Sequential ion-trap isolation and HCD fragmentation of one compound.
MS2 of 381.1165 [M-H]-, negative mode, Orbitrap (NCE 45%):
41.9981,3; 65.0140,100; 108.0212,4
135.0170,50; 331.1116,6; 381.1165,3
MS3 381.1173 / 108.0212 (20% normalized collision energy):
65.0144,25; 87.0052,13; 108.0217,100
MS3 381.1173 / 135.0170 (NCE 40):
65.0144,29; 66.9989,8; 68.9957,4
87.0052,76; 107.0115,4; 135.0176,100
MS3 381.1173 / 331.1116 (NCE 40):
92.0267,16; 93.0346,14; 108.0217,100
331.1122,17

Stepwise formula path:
C17H16F3N4O3-, minus C13H14N2O3 gives C4H2F3N2-
C17H16F3N4O3-, minus FHNO gives C17H15F2N3O2-
- Assigned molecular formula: C17H17F3N4O3
- Candidate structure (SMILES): Cc1c(NC(=O)c2cc(C(F)(F)F)[nH]n2)cccc1C(=O)N1CCOCC1
